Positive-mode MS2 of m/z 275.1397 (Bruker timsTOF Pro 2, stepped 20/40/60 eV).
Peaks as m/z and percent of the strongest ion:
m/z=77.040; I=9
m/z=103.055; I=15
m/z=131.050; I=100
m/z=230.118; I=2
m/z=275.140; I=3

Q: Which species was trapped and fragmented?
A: [M+H]+
Q: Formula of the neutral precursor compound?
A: C15H18N2O3
Q: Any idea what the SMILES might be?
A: CC1OCCN(Cc2coc3ccccc23)C1C(N)=O
